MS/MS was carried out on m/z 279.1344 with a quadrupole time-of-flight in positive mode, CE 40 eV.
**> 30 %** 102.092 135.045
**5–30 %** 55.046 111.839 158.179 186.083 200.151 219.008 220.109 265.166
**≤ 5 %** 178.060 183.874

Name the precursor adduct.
[M+H]+
Molecular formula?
C14H18N2O4
Best-matching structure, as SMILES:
O1CCCC(NC(=O)NCc2ccc(C(=O)O)cc2)C1
Compound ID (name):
4-({[(oxan-3-yl)carbamoyl]amino}methyl)benzoic acid
